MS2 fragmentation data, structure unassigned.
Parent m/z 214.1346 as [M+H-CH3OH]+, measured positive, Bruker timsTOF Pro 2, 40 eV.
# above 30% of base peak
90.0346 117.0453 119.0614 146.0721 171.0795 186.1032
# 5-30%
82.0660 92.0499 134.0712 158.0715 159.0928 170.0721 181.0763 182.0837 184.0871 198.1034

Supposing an [M+H-CH3OH]+ ion, M works out to 214.1346 + 31.0189 = 245.1535 Da.
Got 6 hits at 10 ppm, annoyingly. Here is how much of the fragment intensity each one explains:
C11H20FN3O2 -1.7 ppm, 32%
C14H19N3O +3.0 ppm, 96%
C12H24NO2P -3.8 ppm, 61%
C13H24ClNO -4.5 ppm, 47%
Record: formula C14H19N3O; mass accuracy +3.0 ppm; RDBE 7; chosen by fragment support.
My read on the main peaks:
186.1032 C11H12N3+, loss of ethylene (C2H4)
171.0795 C10H9N3+, loss of C3H7
146.0721 C8H8N3+, loss of C5H8
119.0614 C7H7N2+, loss of C6H9N
117.0453 C7H5N2+, loss of C6H11N
Product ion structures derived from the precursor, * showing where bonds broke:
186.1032 *CCCN(C*)c1nc(C)ccc1C#N
119.0614 *c1nc(C)ccc1C#N
117.0453 *c1nc(C)ccc1C#N
Best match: 2-(3-methoxy-3-methylpiperidin-1-yl)-6-methylpyridine-3-carbonitrile (C14H19N3O), SMILES COC1(C)CCCN(c2nc(C)ccc2C#N)C1
